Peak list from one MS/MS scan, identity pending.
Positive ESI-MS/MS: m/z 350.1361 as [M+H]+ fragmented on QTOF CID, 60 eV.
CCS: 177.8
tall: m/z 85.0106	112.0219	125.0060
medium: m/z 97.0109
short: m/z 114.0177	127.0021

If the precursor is [M+H]+, then M = 350.1361 - 1.0073 = 349.1288 Da.
Candidates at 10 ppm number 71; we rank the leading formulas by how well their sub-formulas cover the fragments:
C19H18F3NO2 -0.4 ppm, 100%
C17H23N3OS2 +1.6 ppm, 100%
C22H17F2NO +2.9 ppm, 100%
C14H16FN7O3 -3.0 ppm, 100%
Equally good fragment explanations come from C17H23N3OS2 and C19H18F3NO2. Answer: C17H23N3OS2, with +1.6 ppm error and RDBE 8.
The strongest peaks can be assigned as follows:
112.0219 C5H6NS+, loss of C12H18N2OS
97.0109 C5H5S+, loss of C12H19N3OS
85.0106 C4H5S+, loss of C13H19N3OS
These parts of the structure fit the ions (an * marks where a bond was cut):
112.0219 *Cc1scnc1C
97.0109 *c1sccc1C
85.0106 *c1ccsc1*
On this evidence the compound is methyl[(4-methyl-1,3-thiazol-5-yl)methyl]{[1-(3-methylthiophene-2-carbonyl)pyrrolidin-3-yl]methyl}amine (C17H23N3OS2), SMILES Cc1ccsc1C(=O)N1CCC(CN(C)Cc2scnc2C)C1.
